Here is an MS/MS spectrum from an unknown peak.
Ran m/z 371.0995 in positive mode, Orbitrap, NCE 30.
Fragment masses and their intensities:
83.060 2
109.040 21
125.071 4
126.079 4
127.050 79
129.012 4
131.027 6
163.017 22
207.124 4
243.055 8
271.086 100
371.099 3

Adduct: [M+H]+
Formula: C12H17F3N4O4S
Smiles: Cn1cnc(S(=O)(=O)N2CCCN(C(=O)OCC(F)(F)F)CC2)c1
